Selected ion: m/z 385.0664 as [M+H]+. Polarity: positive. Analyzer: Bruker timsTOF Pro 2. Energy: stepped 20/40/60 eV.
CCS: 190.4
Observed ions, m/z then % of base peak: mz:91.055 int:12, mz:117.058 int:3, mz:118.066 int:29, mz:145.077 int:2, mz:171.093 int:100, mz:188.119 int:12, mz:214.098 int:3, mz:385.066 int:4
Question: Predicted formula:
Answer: C18H17BrN4O
Question: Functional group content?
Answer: urea, benzene ring, imidazole, aryl bromide
Question: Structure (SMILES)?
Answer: CC(NC(=O)Nc1ccc(Br)cc1)c1nc(-c2ccccc2)c[nH]1
